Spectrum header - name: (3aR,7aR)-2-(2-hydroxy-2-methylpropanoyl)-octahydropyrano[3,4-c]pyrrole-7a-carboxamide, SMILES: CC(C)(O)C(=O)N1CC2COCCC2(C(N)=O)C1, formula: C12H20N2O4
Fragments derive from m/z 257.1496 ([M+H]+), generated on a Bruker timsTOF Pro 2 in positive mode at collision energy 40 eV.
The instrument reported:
{"msms": {"211.1443": [173, "C11H19N2O2+"], "194.1181": [98, "C11H16NO2+"], "171.1136": [41, "C8H15N2O2+"], "166.1244": [172, "C10H16NO+"], "164.1085": [22, "C10H14NO+"], "154.0867": [28, "C8H12NO2+"], "136.1119": [22, "C9H14N+"], "126.0919": [999, "C7H12NO+"], "125.0611": [25, "C7H9O2+"], "108.0811": [23, "C7H10N+"], "97.0656": [102, "C6H9O+"], "96.0819": [33, "C6H10N+"], "94.0660": [20, "C6H8N+"], "82.0654": [54, "C5H8N+"], "80.0503": [27, "C5H6N+"]}}
